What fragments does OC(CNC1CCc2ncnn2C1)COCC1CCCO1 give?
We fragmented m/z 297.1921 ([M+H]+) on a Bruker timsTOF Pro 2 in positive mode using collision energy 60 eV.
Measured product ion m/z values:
78.0346,0.115; 80.0504,0.048; 82.0415,0.071; 82.0657,0.034; 83.0495,0.047; 94.0657,0.045; 95.0615,0.149; 96.0566,0.236; 112.0770,0.061; 120.0564,0.141; 122.0721,1.000; 124.0869,0.061
